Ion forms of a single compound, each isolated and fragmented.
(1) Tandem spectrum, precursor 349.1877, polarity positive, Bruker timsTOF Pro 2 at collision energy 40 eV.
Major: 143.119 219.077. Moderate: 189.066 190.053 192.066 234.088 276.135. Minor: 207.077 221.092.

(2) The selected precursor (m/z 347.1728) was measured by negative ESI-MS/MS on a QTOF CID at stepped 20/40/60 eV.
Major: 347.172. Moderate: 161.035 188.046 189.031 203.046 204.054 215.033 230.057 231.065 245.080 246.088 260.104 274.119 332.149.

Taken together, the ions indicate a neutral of 348.1804 from 349.1877 as [M+H]+; 348.1801 from 347.1728 as [M-H]-.
{"formula": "C17H24N4O4", "fragments": "from the [M+H]+ precursor, 276.135 C14H18N3O3+; 234.088 C11H12N3O3+; 219.077 C11H11N2O3+; 189.066 C10H9N2O2+; 143.119 C7H15N2O+", "smiles": "CCNC(=O)CN(CC)Cc1nc2cc(OC)c(OC)cc2c(=O)[nH]1"}
